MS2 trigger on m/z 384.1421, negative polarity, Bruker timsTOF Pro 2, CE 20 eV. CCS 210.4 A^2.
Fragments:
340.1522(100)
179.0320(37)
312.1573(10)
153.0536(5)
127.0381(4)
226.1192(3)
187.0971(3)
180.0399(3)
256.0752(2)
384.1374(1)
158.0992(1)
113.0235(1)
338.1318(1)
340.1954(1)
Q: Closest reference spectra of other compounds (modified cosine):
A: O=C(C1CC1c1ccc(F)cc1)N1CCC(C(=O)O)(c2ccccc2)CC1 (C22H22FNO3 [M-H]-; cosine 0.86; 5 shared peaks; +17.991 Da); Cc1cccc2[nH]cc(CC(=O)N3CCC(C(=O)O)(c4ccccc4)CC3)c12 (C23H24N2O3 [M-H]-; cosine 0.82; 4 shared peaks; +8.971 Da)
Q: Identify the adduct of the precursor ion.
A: [M-H]-
Q: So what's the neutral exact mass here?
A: 385.1489
Q: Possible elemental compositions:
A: C22H21F2NO3 (+1.1 ppm), C17H24F5NOS (-1.3 ppm), C11H24ClN7O6 (+4.5 ppm), C15H26F3N3OS2 (+6.3 ppm); 93 CHNOPSFCl formulas within 10 ppm
Q: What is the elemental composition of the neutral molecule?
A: C22H21F2NO3
Q: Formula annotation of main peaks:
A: 340.1522 C21H20F2NO-; 312.1573 C20H20F2N-; 179.0320 C10H5F2O-; 153.0536 C9H7F2-; 127.0381 C7H5F2-
Q: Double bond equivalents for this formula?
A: 12
Q: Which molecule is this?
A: 1-[2-(3,4-difluorophenyl)cyclopropanecarbonyl]-4-phenylpiperidine-4-carboxylic acid
Q: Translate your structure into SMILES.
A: O=C(C1CC1c1ccc(F)c(F)c1)N1CCC(C(=O)O)(c2ccccc2)CC1
